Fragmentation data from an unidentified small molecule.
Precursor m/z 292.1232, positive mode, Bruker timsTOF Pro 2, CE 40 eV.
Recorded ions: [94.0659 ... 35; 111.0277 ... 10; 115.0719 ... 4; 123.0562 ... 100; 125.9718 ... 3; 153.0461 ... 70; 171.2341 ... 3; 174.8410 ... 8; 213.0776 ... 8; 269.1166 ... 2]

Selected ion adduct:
[M+H]+
Provide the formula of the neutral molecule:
C13H17N5OS
2D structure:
CCc1[nH]ncc1C(=O)NC1CCc2nc(N)sc2C1
